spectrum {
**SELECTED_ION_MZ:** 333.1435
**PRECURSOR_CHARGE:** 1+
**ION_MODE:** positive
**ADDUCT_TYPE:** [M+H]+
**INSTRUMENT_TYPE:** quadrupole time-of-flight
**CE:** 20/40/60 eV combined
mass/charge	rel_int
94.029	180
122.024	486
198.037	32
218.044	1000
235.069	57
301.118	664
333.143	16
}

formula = C15H19F3N2O3
smiles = COC1(CNC(=O)c2cccnc2OC(C)C(F)(F)F)CCC1
